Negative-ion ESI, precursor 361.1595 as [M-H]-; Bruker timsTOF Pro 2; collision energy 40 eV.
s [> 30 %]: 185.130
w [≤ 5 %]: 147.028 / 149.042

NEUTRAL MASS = 362.1664
FORMULA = C19H26N2O3S
FRAGMENTS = 185.130 C9H17N2O2-, 149.042 C9H9S-
SMILES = CCN(CC(=O)O)C1CCN(C(=O)C2SCCc3ccccc32)CC1
